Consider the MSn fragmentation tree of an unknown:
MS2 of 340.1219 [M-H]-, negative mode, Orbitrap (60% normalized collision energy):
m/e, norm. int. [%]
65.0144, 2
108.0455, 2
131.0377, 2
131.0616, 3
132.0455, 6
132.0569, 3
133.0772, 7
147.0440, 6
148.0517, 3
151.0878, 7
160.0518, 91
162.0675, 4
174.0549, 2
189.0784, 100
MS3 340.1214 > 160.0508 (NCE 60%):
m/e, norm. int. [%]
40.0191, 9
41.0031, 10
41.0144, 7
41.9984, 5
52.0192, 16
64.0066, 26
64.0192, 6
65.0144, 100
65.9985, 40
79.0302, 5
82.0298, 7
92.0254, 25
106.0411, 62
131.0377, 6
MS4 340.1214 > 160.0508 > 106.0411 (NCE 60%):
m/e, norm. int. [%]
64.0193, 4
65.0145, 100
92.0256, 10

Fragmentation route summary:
C17H15FN5O2- -(C9H9FN2O)-> C8H6N3O- -(C3H2O)-> C5H4N3-
Formula	C17H16FN5O2
Smiles	O=C(NCc1ccc(F)cc1)N1CCc2nc3cc[nH]n3c(=O)c2C1
